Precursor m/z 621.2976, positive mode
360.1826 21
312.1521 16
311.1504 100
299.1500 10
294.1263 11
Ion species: [2M+H]+
Candidate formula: C16H23ClN2O2
Key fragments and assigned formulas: 294.1263 C16H21ClNO2+
Substructures: amide, primary amine, benzene ring, piperidine, aryl chloride
Which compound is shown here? 1-(4-amino-2-methylpiperidin-1-yl)-2-(2-chloro-5-methylphenoxy)propan-1-one
Putative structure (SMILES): Clc1ccc(C)cc1OC(C)C(=O)N1CCC(N)CC1C
Instrument: Bruker timsTOF Pro 2
Collision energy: 40 eV
Collision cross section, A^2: 238.9
